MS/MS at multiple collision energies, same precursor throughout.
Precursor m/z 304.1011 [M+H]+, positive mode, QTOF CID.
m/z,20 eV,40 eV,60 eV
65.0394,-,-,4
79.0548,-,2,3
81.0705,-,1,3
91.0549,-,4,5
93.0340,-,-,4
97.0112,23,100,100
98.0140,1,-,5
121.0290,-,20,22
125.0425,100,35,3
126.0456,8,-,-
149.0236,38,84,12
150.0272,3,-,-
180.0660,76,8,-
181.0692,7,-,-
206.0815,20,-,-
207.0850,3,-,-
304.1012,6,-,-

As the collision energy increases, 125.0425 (C7H9S+) gives way to 97.0112 (C5H5S+) as the dominant ion.
Q: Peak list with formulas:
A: 206.0815 C11H12NO3+, 180.0660 C9H10NO3+, 149.0236 C8H5O3+, 125.0425 C7H9S+, 121.0290 C7H5O2+, 97.0112 C5H5S+
Q: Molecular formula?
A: C16H17NO3S
Q: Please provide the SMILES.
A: CC(Cc1ccsc1)N(C)C(=O)c1cccc(C(=O)O)c1
